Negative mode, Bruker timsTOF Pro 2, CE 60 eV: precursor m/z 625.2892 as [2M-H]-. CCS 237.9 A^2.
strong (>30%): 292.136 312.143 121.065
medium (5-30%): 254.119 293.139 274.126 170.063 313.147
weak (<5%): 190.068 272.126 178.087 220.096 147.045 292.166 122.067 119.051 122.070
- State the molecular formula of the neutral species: C16H21F2NO3
- Product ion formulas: 254.119 C16H16NO2-, 170.063 C8H9FNO2-, 121.065 C8H9O-
- Which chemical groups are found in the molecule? amide; phenol; alcohol; benzene ring
- Known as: N-[(4,4-difluoro-1-hydroxycyclohexyl)methyl]-2-(3-hydroxyphenyl)propanamide
- Deduced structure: CC(C(=O)NCC1(O)CCC(F)(F)CC1)c1cccc(O)c1
